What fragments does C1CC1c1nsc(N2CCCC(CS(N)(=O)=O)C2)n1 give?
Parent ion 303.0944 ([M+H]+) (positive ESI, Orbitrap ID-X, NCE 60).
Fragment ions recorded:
DOMINANT [above 30% of base peak]: 68.049 [C4H6N+]	100.021 [C4H6NS+]	128.053	168.059 [C7H10N3S+]
INTERMEDIATE [5-30%]: 69.044	81.070 [C6H9+]	82.065 [C5H8N+]	96.081 [C6H10N+]	98.096 [C6H12N+]	101.017 [C3H5N2S+]	123.092	127.032 [C5H7N2S+]
